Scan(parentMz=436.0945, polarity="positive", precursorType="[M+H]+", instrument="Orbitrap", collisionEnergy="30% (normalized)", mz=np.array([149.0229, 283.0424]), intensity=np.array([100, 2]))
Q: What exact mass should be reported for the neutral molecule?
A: 435.0864
Q: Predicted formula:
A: C20H16F3N3O3S
Q: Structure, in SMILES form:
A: O=C(c1ccc2c(c1)OCO2)N1CCN(c2nc3c(C(F)(F)F)cccc3s2)CC1
